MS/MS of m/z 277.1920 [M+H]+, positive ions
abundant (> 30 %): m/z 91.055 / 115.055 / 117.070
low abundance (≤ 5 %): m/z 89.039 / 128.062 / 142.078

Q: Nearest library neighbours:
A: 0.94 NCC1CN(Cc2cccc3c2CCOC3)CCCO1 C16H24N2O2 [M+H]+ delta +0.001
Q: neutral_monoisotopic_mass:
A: 276.1838
Q: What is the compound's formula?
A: C16H24N2O2
Q: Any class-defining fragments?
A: 91.055 = benzyl/tropylium
Q: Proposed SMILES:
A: CC(N)C1CN(Cc2cccc3c2CCOC3)CCO1
Q: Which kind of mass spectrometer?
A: Bruker timsTOF Pro 2
Q: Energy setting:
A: 60 eV
Q: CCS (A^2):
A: 161.9
